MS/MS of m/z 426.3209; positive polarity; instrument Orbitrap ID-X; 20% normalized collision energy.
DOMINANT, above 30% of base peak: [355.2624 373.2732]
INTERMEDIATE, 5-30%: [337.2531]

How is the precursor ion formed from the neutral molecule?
[M+NH4]+
Give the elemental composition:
C24H40O5
Which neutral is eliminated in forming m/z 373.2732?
H7NO2
What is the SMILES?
CC(CCC(=O)O)C1CCC2C3C(O)CC4CC(O)CCC4(C)C3CC(O)C12C
Substance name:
cholic acid
Biological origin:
Homo sapiens, Caenorhabditis elegans
